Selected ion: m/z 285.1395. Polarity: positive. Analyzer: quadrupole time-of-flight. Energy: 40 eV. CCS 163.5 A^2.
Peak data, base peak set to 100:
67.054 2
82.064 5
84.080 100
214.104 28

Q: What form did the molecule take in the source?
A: [M+H]+
Q: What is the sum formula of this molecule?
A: C14H18F2N2O2
Q: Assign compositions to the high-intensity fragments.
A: 214.104 C11H14F2NO+, 84.080 C5H10N+, 82.064 C5H8N+
Q: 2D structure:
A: CC(N)C(=O)N1CCC(Oc2ccc(F)cc2F)CC1
